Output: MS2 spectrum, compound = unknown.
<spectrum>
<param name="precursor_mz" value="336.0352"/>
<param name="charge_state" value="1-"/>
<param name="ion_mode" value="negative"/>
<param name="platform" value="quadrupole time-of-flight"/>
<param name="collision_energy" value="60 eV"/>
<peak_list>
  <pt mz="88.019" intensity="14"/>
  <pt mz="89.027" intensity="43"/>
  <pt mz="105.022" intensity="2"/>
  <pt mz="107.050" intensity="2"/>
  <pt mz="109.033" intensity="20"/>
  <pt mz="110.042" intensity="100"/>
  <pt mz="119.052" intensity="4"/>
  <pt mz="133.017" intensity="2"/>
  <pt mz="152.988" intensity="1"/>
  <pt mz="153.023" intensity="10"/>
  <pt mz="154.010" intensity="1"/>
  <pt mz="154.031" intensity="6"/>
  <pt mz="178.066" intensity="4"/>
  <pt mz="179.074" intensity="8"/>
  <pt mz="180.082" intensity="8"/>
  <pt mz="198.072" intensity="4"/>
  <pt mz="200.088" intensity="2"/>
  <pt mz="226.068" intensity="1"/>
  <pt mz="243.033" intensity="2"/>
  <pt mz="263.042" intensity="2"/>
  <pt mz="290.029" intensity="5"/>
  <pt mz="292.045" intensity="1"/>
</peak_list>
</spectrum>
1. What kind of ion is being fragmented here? [M-H]-
2. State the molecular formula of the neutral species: C15H12FNO5S
3. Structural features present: carboxylic acid; aniline nitrogen; sulfonamide; benzene ring; aryl fluoride
4. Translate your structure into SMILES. O=C(O)c1ccc(NS(=O)(=O)c2ccc3c(c2)COC3)c(F)c1
5. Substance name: 4-(1,3-dihydro-2-benzofuran-5-sulfonamido)-3-fluorobenzoic acid
